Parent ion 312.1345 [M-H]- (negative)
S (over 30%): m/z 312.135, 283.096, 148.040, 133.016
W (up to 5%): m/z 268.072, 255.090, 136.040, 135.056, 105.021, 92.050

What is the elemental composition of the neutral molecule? C17H19N3O3. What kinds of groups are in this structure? amide; methoxy; benzene ring; pyridine. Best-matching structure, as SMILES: CCOc1ccc(C=NNC(=O)c2ccc(C)nc2)cc1OC. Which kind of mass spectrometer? Orbitrap ID-X. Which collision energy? merged NCE 20/30/60.
